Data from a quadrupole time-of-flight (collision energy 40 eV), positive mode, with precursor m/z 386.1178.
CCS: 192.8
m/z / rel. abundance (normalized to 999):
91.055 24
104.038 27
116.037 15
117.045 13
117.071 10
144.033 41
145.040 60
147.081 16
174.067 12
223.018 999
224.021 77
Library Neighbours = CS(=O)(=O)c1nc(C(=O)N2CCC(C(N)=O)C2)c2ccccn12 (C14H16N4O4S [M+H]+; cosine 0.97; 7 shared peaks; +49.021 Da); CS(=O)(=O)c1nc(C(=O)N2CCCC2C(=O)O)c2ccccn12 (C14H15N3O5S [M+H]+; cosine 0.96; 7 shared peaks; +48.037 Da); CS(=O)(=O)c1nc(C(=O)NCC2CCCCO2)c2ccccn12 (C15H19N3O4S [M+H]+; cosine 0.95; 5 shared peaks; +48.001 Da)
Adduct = [M+H]+
Formula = C19H19N3O4S
Fragments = 145.040 C8H5N2O+
Smiles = COc1cccc(C2(NC(=O)c3nc(S(C)(=O)=O)n4ccccc34)CC2)c1
